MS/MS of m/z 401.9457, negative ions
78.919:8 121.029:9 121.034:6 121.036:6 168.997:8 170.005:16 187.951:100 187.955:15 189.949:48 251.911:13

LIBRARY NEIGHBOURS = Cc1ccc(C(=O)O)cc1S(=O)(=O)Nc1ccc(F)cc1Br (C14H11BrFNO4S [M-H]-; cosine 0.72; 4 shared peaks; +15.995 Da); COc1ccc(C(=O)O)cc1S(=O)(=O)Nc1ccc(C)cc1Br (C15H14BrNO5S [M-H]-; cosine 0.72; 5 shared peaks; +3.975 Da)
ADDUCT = [M-H]-
FORMULA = C14H11BrFNO5S
FRAGMENTS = 187.951 C6H4BrFN-; 121.029 C7H5O2-; 78.919 Br-
DIAGNOSTIC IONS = 78.919 = bromide
GROUPS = carboxylic acid, methoxy, aniline nitrogen, sulfonamide, benzene ring, aryl fluoride, aryl bromide
SMILES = COc1ccc(C(=O)O)cc1S(=O)(=O)Nc1ccc(F)cc1Br
INSTRUMENT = Bruker timsTOF Pro 2
COLLISION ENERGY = 40 eV
CCS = 172.6
